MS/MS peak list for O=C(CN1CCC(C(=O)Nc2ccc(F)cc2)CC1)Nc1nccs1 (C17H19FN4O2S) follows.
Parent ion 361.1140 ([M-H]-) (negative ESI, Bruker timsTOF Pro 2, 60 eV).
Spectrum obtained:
mz=97.9942 intensity=9, mz=98.0345 intensity=10, mz=99.0022 intensity=15, mz=110.0411 intensity=100, mz=122.0358 intensity=21, mz=205.1167 intensity=10, mz=221.1101 intensity=10, mz=233.1103 intensity=28
CCS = 180.8
